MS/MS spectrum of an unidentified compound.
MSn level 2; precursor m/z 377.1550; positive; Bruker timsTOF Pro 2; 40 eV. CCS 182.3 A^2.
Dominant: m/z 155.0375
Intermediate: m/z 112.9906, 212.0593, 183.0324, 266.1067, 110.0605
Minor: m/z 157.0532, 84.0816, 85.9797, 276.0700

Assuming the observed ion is [M+H]+, M is 377.1550 - 1.0073 = 376.1477 Da.
Formula: C19H22ClFN4O, +2.9 ppm, RDBE 10 (one of 107 candidates at 10 ppm).
Taking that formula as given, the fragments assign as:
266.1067 C13H17ClN3O+, loss of C6H6FN
212.0593 C9H11ClN3O+, loss of C10H12FN
183.0324 C8H8ClN2O+, loss of C11H15FN2
157.0532 C7H10ClN2+, loss of C12H13FN2O
155.0375 C7H8ClN2+, loss of C12H15FN2O
112.9906 C4H2ClN2+, loss of C15H21FN2O
110.0605 C6H8NO+, loss of C13H15ClFN3
84.0816 C5H10N+, loss of C14H13ClFN3O; tetrahydropyridinium (piperidine type)
Suggested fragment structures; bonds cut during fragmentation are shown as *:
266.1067 *C1CCN(C(=O)c2nc(C(C)C)ncc2Cl)CC1
183.0324 *C(=O)c1nc(C(C)C)ncc1Cl
157.0532 *c1nc(C(C)C)ncc1Cl
155.0375 *c1nc(C(C)C)ncc1Cl
Best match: CC(C)c1ncc(Cl)c(C(=O)N2CCC(Nc3ccc(F)cc3)CC2)n1 [C19H22ClFN4O]
